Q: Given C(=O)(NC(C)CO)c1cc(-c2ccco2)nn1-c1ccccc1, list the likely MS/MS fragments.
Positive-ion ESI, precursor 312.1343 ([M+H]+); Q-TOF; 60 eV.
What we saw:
{"data": {"77.039": 17, "78.036": 10, "89.039": 16, "106.029": 33, "115.055": 9, "116.050": 18, "127.055": 60, "128.056": 46, "129.070": 9, "142.053": 11, "153.058": 13, "154.066": 72, "155.063": 45, "179.061": 100, "181.076": 15, "237.066": 15}}
